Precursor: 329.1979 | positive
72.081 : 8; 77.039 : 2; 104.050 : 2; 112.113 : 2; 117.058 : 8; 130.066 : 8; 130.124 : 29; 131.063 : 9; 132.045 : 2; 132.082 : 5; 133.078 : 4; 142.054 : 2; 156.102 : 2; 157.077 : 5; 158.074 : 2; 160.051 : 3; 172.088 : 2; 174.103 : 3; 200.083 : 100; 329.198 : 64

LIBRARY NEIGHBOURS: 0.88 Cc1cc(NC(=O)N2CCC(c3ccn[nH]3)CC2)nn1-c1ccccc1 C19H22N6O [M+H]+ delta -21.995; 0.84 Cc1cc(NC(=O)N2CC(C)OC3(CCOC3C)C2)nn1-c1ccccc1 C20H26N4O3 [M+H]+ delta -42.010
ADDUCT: [M+H]+
CANDIDATE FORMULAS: C11H24N10S (0.0 ppm), C9H26FN8O2P (+1.8 ppm), C18H24N4O2 (+2.1 ppm), C13H30FN2O4P (-6.4 ppm), C11H21FN10O (+6.8 ppm); 29 CHNOPSFCl formulas within 10 ppm
FORMULA: C18H24N4O2
PRECURSOR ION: C18H25N4O2+
RDBE: 9
SMILES: Cc1cc(NC(=O)N2CC(C)(C)OCC2C)nn1-c1ccccc1
INSTRUMENT: Bruker timsTOF Pro 2
COLLISION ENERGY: 20/40/60 eV combined
CCS: 186.2
